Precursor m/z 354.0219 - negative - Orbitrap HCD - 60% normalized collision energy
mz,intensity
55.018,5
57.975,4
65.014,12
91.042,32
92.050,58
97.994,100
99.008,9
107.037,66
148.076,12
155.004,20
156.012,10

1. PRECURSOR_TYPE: [M-H]-
2. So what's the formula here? C13H13N3O5S2
3. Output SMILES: O=C(O)CCC(=O)Nc1ccc(S(=O)(=O)Nc2nccs2)cc1
4. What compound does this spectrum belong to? succinylsulfathiazole
